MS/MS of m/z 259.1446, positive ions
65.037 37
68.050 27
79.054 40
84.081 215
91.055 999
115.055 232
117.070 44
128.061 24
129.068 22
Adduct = [M+H-NH3]+
Candidate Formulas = C15H21N3O2 (+1.8 ppm), C10H22ClN7 (+4.9 ppm), C10H21F4N3O (+6.5 ppm), C8H18FN9O (+7.4 ppm); 8 CHNOPSFCl formulas within 10 ppm
Formula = C15H21N3O2
Fragments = 117.070 C9H9+, 115.055 C9H7+, 91.055 C7H7+, 84.081 C5H10N+, 79.054 C6H7+, 65.037 C5H5+
Groups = amide, imide, tertiary amine, urea, benzene ring, pyrrolidine
Smiles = O=C(N)NC(=O)CN1CCCC1CCc1ccccc1
Instrument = Bruker timsTOF Pro 2
Collision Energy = 60 eV
Ccs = 153.9
